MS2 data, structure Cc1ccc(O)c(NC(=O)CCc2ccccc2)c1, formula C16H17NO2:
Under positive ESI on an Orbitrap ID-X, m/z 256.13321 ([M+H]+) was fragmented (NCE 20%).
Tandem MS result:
mz,intensity
91.05406,3
105.06973,54
124.07555,100
256.13400,8
